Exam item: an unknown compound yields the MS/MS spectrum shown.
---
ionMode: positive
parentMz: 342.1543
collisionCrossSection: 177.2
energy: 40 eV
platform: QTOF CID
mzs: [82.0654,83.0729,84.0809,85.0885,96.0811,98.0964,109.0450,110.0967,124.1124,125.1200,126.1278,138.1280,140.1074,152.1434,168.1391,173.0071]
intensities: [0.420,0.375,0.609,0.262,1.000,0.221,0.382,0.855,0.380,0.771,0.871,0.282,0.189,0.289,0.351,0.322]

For [M+H]+ the neutral molecule weighs 342.1543 - 1.0073 = 341.1470.
Mass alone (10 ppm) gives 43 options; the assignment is C17H24FNO3S, error +2.7 ppm, RDBE 6.
Sub-formulas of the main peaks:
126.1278 C8H16N+, loss of C9H9FO3S
125.1200 C8H15N+, loss of C9H10FO3S
124.1124 C8H14N+, loss of C9H11FO3S
110.0967 C7H12N+, loss of C10H13FO3S
109.0450 C7H6F+, loss of C10H19NO3S; fluorobenzyl
96.0811 C6H10N+, loss of C11H15FO3S
84.0809 C5H10N+, loss of C12H15FO3S; tetrahydropyridinium (piperidine type)
83.0729 C5H9N+, loss of C12H16FO3S
82.0654 C5H8N+, loss of C12H17FO3S
The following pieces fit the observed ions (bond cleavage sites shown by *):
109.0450 *c1cccc(C)c1F
84.0809 *C1CCN(*)CC1
83.0729 *C1CCN(*)CC1
82.0654 *C1CCN(*)CC1
Identified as 1-(2-fluoro-3-methylbenzenesulfonyl)-4-(oxan-3-yl)piperidine (C17H24FNO3S); SMILES: N1(S(=O)(=O)c2cccc(C)c2F)CCC(C2CCCOC2)CC1
